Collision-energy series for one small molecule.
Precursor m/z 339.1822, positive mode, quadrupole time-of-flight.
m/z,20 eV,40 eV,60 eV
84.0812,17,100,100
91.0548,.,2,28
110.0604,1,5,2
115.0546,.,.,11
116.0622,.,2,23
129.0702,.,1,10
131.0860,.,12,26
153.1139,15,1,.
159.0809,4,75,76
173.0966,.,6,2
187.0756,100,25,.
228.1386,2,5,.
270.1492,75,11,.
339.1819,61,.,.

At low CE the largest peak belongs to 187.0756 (C12H11O2+); by high CE, 84.0812 (C5H10N+) is largest.
adduct	[M+H]+
formula	C19H22N4O2
name	2-(6,7-dimethyl-1-benzofuran-3-yl)-1-[3-(1H-1,2,4-triazol-1-yl)piperidin-1-yl]ethan-1-one
smiles	c1ncnn1C1CCCN(C(=O)Cc2coc3c(C)c(C)ccc23)C1
